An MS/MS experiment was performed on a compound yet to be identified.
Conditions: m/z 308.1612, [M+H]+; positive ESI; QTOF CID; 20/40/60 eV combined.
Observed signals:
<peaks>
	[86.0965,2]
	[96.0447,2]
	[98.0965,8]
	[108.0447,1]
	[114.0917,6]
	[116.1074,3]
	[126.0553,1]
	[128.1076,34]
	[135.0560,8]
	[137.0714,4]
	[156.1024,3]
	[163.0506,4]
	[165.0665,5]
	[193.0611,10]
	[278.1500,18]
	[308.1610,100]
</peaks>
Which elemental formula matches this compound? C15H21N3O4
Identify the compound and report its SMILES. CC1(C)CN(C(=O)Cn2cnc3c(c2=O)COCC3)CCO1
